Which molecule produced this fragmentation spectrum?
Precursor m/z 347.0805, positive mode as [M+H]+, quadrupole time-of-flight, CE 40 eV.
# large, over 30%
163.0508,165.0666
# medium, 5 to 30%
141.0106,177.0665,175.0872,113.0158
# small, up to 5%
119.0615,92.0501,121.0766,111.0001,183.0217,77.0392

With [M+H]+ as the ion type, we get M = 347.0805 - 1.0073 = 346.0732.
Accurate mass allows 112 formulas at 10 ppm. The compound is C17H15ClN2O4 (+3.4 ppm, 11 rings plus double bonds).
The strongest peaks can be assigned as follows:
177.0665 C9H9N2O2+, loss of C8H7ClO2
175.0872 C10H11N2O+, loss of C7H5ClO3
165.0666 C8H9N2O2+, loss of C9H7ClO2
163.0508 C8H7N2O2+, loss of C9H9ClO2
141.0106 C7H6ClO+, loss of C10H10N2O3
Proposed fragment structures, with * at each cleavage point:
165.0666 *Nc1ccc2c(c1)oc(=O)n2C
163.0508 *Nc1ccc2c(c1)oc(=O)n2C
141.0106 *COc1ccccc1Cl
Candidate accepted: Cn1c(=O)oc2cc(NC(=O)CCOc3ccccc3Cl)ccc21, C17H15ClN2O4.
